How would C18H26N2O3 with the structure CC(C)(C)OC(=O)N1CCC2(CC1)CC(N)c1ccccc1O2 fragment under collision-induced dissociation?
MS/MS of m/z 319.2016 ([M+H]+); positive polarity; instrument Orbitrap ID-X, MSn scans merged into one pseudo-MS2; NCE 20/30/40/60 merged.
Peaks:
mz	Relative intensity	ion
42.034	0.19	C2H4N+
56.049	0.19	C3H6N+
57.070	0.17	C4H9+
77.038	0.02	C6H5+
79.054	0.03	C6H7+
96.081	0.03	C6H10N+
107.049	0.10	C7H7O+
115.054	0.03	C9H7+
117.070	0.02	C9H9+
144.057	0.04	C10H8O+
145.065	0.08	C10H9O+
145.101	0.03	C11H13+
152.071	0.02	C8H10NO2+
158.073	0.04	C11H10O+
159.080	0.02	C11H11O+
173.096	0.19	C12H13O+
185.096	0.10	C13H13O+
202.123	1.00	C13H16NO+
246.113	0.22	C14H16NO3+
